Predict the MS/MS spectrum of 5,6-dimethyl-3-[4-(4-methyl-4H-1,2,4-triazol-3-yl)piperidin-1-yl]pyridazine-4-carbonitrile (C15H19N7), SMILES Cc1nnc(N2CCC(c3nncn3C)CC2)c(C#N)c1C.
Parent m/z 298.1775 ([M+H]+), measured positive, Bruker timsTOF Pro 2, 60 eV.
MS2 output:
# m/z | int | ion
110.0727 | 0.27 | C5H8N3+
122.0723 | 0.64 | C6H8N3+
124.0878 | 0.50 | C6H10N3+
134.0723 | 1.00 | C7H8N3+
136.0877 | 0.22 | C7H10N3+
148.0866 | 0.21 | C8H10N3+
150.1035 | 0.56 | C8H12N3+
161.0839 | 0.37 | C8H9N4+
CCS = 170.2
